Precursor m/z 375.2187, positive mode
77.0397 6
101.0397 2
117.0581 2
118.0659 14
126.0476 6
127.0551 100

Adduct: [M+H]+
Formula: C23H26N4O
Smiles: c1cccc(CNC(=O)c2cnnc(-c3ccccc3)c2)c1CN(C)C(C)C
Instrument: Bruker timsTOF Pro 2
Collision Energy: 60 eV
Ccs: 200.2
